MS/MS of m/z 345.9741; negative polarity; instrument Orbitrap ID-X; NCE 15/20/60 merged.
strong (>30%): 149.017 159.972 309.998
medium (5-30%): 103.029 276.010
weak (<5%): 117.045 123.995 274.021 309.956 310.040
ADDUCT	[M+Cl]-
FORMULA	C13H11Cl2N3S
GROUPS	aniline nitrogen, benzene ring, pyridine, aryl chloride
SMILES	c1cc(CNC(=S)Nc2ccc(Cl)cc2Cl)ccn1
NAME	1-(2,4-dichlorophenyl)-3-(pyridin-4-ylmethyl)thiourea
